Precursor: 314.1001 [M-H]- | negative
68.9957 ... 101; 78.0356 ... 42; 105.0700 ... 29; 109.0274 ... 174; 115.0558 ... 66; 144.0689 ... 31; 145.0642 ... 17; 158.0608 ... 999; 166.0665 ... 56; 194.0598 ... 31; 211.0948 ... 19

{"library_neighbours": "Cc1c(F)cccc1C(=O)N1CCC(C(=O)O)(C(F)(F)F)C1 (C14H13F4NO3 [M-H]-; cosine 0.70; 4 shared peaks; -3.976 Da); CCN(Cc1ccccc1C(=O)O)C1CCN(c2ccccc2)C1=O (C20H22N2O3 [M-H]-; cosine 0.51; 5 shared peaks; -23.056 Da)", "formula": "C15H16F3NO3", "rdbe": "7", "smiles": "CCc1ccccc1C(=O)N1CCC(C(=O)O)(C(F)(F)F)C1", "instrument": "Bruker timsTOF Pro 2", "collision_energy": "60 eV", "ccs": "178.8"}
